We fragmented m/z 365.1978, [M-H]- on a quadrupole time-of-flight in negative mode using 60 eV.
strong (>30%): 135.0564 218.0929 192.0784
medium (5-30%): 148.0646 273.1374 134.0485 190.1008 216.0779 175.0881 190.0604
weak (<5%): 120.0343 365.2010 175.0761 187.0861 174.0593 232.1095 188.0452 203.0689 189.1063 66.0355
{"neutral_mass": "366.2056", "fragments": "273.1374 C14H17N4O2-; 218.0929 C11H12N3O2-; 192.0784 C9H10N3O2-; 135.0564 C7H7N2O-; 134.0485 C7H6N2O-", "formula": "C21H26N4O2", "groups": "amide, tertiary amine, benzene ring, piperidine, pyrimidine", "name": "N-(1-benzylpiperidin-4-yl)-2-cyclopropyl-N-methyl-6-oxo-1,6-dihydropyrimidine-4-carboxamide", "smiles": "CN(C(=O)c1cc(=O)[nH]c(C2CC2)n1)C1CCN(Cc2ccccc2)CC1"}
